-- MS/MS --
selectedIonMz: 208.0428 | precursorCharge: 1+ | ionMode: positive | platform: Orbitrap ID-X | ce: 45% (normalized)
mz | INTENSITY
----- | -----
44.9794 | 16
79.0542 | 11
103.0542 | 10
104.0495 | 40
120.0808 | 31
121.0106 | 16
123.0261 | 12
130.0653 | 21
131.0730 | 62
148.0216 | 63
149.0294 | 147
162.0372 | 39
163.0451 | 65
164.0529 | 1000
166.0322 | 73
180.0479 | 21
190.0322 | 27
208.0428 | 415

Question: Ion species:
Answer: [M+H]+
Question: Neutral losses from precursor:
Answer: CO2 (carbon dioxide) to 164.0529
Question: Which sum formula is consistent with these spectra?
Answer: C10H9NO2S
Question: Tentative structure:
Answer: Cc1cc(C)c2cc(C(=O)O)sc2n1
